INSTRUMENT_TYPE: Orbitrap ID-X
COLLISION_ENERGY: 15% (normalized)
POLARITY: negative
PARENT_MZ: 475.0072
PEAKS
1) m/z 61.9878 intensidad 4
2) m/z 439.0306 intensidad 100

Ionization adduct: [M+Cl]-. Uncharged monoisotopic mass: 440.0380. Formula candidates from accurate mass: C17H17ClN4O4S2 (-0.4 ppm), C15H13FN6O5S2 (+1.2 ppm), C17H9ClN8O5 (-1.5 ppm), C20H7F3N4O5 (+2.1 ppm), C19H17FO7S2 (-4.9 ppm); 182 CHNOPSFCl formulas within 5 ppm. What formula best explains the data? C17H17ClN4O4S2. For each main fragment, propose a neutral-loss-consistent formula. 439.0306 C17H16ClN4O4S2-. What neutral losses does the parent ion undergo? ClH (hydrogen chloride) to 439.0306. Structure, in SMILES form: Cc1nc(-c2cc(S(=O)(=O)NCC(=O)NCc3ccccc3Cl)c(C)s2)no1. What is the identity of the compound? N-[(2-CHLOROPHENYL)METHYL]-2-[2-METHYL-5-(5-METHYL-1,2,4-OXADIAZOL-3-YL)THIOPHENE-3-SULFONAMIDO]ACETAMIDE.
